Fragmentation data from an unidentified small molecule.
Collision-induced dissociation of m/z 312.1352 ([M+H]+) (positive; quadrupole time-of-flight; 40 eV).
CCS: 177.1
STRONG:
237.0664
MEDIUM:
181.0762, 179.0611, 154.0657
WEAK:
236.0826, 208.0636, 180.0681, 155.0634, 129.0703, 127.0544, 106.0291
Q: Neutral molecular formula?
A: C17H17N3O3
Q: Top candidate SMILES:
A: CC(CO)NC(=O)c1cc(-c2ccco2)nn1-c1ccccc1
